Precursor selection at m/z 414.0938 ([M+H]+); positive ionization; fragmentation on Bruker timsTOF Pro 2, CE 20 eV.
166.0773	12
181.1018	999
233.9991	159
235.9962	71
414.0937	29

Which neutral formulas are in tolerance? C22H20ClNO3S (+3.1 ppm), C14H21F2N3O5S2 (-6.2 ppm), C10H17F6N7S2 (-6.2 ppm), C17H15N7O4S (-9.9 ppm); 220 CHNOPSFCl formulas within 10 ppm. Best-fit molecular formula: C22H20ClNO3S. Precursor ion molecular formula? C22H21ClNO3S+. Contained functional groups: amide, sulfone, benzene ring, aryl chloride. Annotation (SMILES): C(=O)(NC(Cc1ccccc1)c1ccccc1)c1cc(S(C)(=O)=O)ccc1Cl.
